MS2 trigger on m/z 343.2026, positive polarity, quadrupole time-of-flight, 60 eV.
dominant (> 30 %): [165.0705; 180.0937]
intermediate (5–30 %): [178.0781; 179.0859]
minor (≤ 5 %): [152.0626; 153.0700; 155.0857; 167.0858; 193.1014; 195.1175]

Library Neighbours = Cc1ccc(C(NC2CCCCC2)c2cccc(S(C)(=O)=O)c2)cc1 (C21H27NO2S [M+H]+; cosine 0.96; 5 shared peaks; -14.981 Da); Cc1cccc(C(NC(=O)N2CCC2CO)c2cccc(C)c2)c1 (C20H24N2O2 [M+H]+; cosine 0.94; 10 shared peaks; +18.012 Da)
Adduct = [M+H]+
Neutral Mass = 342.1943
Candidate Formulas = C15H29F3N2OS (+0.2 ppm), C12H28ClFN6O2 (+2.0 ppm), C10H27FN8O2S (-2.5 ppm), C20H26N2O3 (+2.9 ppm), C18H28F2N2S (+3.5 ppm); 39 CHNOPSFCl formulas within 10 ppm
Formula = C20H26N2O3
Fragments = 180.0937 C14H12+, 179.0859 C14H11+, 178.0781 C14H10+
Smiles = COCC(O)CNC(=O)NC(c1cccc(C)c1)c1cccc(C)c1
